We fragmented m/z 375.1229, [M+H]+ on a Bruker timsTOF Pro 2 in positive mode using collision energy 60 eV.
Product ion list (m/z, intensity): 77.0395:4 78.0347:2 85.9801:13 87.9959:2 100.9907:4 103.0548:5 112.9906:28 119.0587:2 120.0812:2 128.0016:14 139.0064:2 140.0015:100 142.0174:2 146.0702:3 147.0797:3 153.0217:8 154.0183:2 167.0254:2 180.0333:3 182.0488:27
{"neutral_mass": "374.1146", "candidate_formulas": "C19H14F4N4 (+0.4 ppm), C17H24Cl2N2O3 (-2.1 ppm), C18H19ClN4O3 (+2.8 ppm); 129 CHNOPSFCl formulas within 10 ppm", "formula": "C18H19ClN4O3", "smiles": "CC(C(=O)O)c1cccc(NC(=O)c2nc(N3CCCC3)ncc2Cl)c1"}
